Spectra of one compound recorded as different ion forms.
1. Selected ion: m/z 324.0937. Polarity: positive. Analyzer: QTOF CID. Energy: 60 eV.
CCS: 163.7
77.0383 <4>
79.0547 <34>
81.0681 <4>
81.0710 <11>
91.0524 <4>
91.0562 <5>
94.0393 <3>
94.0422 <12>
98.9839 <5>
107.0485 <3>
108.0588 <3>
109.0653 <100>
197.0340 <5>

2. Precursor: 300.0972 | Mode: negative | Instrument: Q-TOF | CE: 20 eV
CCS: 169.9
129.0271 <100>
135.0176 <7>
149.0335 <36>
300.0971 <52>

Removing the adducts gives 301.1045 from 324.0937 as [M+Na]+; 301.1045 from 300.0972 as [M-H]-.
1. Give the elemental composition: C13H14F3N3O2
2. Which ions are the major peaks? from the [M-H]- precursor, 149.0335 C5H4F3N2-; 135.0176 C4H2F3N2-; 129.0271 C5H3F2N2-
3. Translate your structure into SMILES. c1cc(C)oc1C(C)NC(=O)Cn1ccc(C(F)(F)F)n1
